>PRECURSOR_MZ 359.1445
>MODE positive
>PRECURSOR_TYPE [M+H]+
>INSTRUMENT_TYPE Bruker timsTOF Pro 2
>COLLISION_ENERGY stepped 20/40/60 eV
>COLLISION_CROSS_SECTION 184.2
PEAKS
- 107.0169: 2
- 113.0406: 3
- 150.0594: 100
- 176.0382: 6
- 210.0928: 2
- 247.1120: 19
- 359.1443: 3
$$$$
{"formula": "C16H23FN2O4S", "name": "N-[2-(3-fluorophenoxy)butyl]-3-methyl-1,1-dioxo-1lambda6-thiomorpholine-4-carboxamide", "smiles": "CCC(CNC(=O)N1CCS(=O)(=O)CC1C)Oc1cccc(F)c1"}
